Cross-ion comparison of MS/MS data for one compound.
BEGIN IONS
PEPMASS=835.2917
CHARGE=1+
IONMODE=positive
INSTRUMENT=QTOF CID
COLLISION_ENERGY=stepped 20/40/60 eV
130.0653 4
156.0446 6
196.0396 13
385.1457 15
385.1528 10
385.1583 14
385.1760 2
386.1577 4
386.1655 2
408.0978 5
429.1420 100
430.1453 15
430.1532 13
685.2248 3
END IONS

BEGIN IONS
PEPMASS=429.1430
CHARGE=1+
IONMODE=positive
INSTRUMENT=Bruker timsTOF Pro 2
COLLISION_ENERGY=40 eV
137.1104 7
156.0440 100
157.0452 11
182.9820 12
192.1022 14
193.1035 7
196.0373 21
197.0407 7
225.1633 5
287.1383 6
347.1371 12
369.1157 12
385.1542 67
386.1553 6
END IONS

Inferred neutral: 406.1512 from 835.2917 as [2M+Na]+, 406.1538 from 429.1430 as [M+Na]+
Give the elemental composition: C23H22N2O5
What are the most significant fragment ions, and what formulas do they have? from the [2M+Na]+ precursor, 429.1420 C23H22N2NaO5+, 385.1528 C22H22N2NaO3+, 156.0446 C10H6NO+, 130.0653 C9H8N+
Suggested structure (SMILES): COc1cc2c(cc1OC)C(CC(=O)O)N(C(=O)c1cccc3cccnc13)CC2
